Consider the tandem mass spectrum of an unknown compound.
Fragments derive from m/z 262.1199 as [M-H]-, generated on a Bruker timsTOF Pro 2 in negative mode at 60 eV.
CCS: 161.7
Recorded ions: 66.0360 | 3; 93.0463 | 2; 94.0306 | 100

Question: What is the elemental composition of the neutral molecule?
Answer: C13H17N3O3
Question: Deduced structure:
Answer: CC1NC(=O)CCC1NC(=O)COc1cccnc1
